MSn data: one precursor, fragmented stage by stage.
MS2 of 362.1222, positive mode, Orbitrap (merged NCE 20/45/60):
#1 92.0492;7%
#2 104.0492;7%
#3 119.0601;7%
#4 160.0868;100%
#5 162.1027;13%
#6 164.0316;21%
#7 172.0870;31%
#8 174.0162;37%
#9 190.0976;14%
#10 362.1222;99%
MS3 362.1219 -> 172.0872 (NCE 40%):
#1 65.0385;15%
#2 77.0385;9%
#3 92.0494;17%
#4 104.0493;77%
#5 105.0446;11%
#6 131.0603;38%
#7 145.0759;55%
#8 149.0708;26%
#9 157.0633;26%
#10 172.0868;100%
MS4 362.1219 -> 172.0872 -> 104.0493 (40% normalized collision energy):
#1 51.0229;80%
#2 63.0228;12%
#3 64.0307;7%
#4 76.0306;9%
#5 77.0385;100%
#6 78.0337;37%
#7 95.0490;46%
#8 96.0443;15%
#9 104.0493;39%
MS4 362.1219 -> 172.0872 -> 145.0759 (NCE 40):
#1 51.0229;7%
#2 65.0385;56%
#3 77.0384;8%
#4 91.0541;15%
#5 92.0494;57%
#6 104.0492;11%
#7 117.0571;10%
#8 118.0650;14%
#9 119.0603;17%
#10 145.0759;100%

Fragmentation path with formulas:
C17H15F3N5O+ -(C7H5F3N2O)-> C10H10N3+ -(CHN)-> C9H9N2+
By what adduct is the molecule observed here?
[M+H]+
Based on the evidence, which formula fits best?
C17H14F3N5O
Can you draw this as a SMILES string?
Cc1cc2ncc3c(n2n1)CCN(C(=O)c1ccc(C(F)(F)F)nc1)C3
